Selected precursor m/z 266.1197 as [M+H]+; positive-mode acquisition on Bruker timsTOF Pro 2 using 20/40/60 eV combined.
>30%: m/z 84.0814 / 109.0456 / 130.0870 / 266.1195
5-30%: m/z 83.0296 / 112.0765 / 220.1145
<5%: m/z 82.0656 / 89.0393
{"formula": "C14H16FNO3", "smiles": "CC1(C(=O)O)CCN(C(=O)Cc2ccc(F)cc2)C1", "name": "1-[2-(4-fluorophenyl)acetyl]-3-methylpyrrolidine-3-carboxylic acid"}
